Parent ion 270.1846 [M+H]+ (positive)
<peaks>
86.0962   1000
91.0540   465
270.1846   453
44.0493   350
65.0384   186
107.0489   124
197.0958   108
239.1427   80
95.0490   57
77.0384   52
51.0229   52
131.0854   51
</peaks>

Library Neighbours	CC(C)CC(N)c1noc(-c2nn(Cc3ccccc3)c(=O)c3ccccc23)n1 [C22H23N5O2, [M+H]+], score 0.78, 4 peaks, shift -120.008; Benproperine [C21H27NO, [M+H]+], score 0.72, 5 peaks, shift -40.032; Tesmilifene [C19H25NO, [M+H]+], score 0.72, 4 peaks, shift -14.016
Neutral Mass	269.1780
Formula	C18H23NO
Fragments	239.1427 C17H19O+; 197.0958 C14H13O+; 107.0489 C7H7O+; 95.0490 C6H7O+; 91.0540 C7H7+; 86.0962 C5H12N+; 65.0384 C5H5+; 44.0493 C2H6N+
Diagnostic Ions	91.0540 = benzyl/tropylium, 77.0384 = phenyl
Class	Benzene and substituted derivatives / Diphenylmethanes
Groups	secondary amine; benzene ring
Name	Bifemelane
Smiles	CNCCCCOc1ccccc1Cc1ccccc1
Instrument	Orbitrap ID-X, MSn scans merged into one pseudo-MS2
Collision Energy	stepped or merged NCE 20/30/40/60
